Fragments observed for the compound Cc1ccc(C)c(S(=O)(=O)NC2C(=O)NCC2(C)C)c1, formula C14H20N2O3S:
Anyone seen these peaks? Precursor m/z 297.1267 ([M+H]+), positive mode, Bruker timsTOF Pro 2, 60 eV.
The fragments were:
major, over 30%	77.040,79.055,91.055,103.055,105.071
Ion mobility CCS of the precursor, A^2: 166.2
